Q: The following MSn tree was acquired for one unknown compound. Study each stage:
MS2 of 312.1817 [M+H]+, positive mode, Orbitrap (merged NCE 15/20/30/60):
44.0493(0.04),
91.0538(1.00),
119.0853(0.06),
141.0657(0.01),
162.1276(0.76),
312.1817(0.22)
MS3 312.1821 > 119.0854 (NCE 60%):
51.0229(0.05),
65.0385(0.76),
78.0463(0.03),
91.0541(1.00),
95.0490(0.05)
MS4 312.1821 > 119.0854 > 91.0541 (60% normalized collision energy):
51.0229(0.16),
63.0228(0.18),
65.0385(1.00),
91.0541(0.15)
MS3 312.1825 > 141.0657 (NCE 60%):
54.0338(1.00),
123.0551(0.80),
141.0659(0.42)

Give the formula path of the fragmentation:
C17H22N5O+ -(C8H11N5O)-> C9H11+ -(C2H4)-> C7H7+
formula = C17H21N5O
smiles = CC(CN(C)Cc1nnc2c(=O)n(C)ccn12)c1ccccc1
